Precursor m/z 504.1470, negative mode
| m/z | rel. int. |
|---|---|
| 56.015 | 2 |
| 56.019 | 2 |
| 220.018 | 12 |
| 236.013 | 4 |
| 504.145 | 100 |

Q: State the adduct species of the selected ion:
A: [M-H]-
Q: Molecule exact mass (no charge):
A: 505.1544
Q: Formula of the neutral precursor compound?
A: C21H24FN7O5S
Q: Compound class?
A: Benzenoids > Benzene and substituted derivatives > Benzenesulfonyl compounds
Q: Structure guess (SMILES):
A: CC(C)c1noc(C2CCN(c3ncnc(Nc4ccc(S(C)(=O)=O)cc4F)c3[N+](=O)[O-])CC2)n1
Q: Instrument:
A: Orbitrap ID-X
Q: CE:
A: 20% (normalized)
